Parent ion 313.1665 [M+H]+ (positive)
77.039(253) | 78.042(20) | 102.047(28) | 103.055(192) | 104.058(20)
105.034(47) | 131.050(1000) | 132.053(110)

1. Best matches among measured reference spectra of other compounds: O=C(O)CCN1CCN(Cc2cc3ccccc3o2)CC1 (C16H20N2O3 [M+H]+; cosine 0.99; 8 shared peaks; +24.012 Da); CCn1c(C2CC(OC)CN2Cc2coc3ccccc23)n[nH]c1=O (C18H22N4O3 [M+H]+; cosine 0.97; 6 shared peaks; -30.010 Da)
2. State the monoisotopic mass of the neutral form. 312.1586
3. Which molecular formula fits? C17H20N4O2
4. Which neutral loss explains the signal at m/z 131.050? C8H14N4O
5. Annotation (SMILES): c1nnc(C2CN(Cc3cc4ccccc4o3)CCO2)n1CC
6. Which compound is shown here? 4-[(1-benzofuran-2-yl)methyl]-2-(4-ethyl-4H-1,2,4-triazol-3-yl)morpholine
7. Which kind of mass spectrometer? Bruker timsTOF Pro 2
8. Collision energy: 60 eV
9. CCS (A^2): 171.2
